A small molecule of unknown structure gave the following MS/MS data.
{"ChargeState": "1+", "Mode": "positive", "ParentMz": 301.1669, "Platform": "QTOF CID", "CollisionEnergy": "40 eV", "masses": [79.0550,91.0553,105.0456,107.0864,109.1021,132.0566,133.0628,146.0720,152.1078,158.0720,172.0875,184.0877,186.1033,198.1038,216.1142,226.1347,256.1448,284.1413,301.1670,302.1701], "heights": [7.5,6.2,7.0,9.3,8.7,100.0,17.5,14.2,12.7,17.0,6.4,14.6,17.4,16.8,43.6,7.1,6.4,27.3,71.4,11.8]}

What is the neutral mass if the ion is [M+H]+? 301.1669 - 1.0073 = 300.1596 Da.
Mass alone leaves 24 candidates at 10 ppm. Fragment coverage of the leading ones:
C9H20N10S +1.0 ppm, 67%
C14H25N2O3P -2.2 ppm, 75%
C16H20N4O2 +3.3 ppm, 92%
C9H17FN10O +8.5 ppm, 92%
Parsimony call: C16H20N4O2 (+3.3 ppm, RDBE 9) beats C9H17FN10O, which covers the fragments equally but needs more heteroatom kinds.
Diagnostic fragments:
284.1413 C16H18N3O2+, loss of ammonia (H3N)
216.1142 C12H14N3O+, loss of C4H7NO
198.1038 C12H12N3+, loss of C4H9NO2
186.1033 C11H12N3+, loss of C5H9NO2
184.0877 C11H10N3+, loss of C5H11NO2
158.0720 C9H8N3+, loss of C7H13NO2
152.1078 C9H14NO+, loss of C7H7N3O
146.0720 C8H8N3+, loss of C8H13NO2
132.0566 C7H6N3+, loss of C9H15NO2
Here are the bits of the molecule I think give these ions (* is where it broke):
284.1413 *C(=O)C1CCOC1C1CCN(c2ccnc(C#N)c2)CC1
216.1142 *OC(*)C1CCN(c2ccnc(C#N)c2)CC1
198.1038 *C(*)C1CCN(c2ccnc(C#N)c2)CC1
186.1033 *C1CCN(c2ccnc(C#N)c2)CC1
Verdict: (2R,3S)-2-[1-(2-cyanopyridin-4-yl)piperidin-4-yl]oxolane-3-carboxamide, formula C16H20N4O2, SMILES N#Cc1cc(N2CCC(C3OCCC3C(N)=O)CC2)ccn1.
